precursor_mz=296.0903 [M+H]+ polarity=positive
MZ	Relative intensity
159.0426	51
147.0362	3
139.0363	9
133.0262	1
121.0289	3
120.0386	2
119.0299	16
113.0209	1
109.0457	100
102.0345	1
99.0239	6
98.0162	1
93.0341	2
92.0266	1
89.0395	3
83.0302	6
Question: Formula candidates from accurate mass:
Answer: C11H22NO2PS2 (+0.2 ppm), C18H14FNS (-0.3 ppm), C15H12F3NO2 (+3.4 ppm), C13H17N3OS2 (+5.8 ppm), C12H19ClFNO2S (+7.2 ppm); 43 CHNOPSFCl formulas within 10 ppm
Question: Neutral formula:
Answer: C15H12F3NO2
Question: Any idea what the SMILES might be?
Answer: O=C(NCc1ccc(C(F)(F)F)cc1)c1ccccc1O
Question: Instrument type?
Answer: Bruker timsTOF Pro 2
Question: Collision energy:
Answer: 60 eV
